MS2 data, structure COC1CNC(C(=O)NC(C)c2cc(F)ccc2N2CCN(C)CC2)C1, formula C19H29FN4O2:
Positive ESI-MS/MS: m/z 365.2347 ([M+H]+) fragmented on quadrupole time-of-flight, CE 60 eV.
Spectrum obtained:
68.0506  48, 70.0661  35, 100.0762  31, 109.0454  17, 135.0489  32, 136.0561  44, 138.0714  6, 148.0560  70, 149.0635  58, 150.0721  51, 162.0720  100, 163.0792  67, 164.0866  31, 176.0878  9, 177.0818  8, 178.1038  48, 191.0992  12, 192.1069  12, 205.1146  15, 206.1224  31
Ion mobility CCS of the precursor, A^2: 180.5
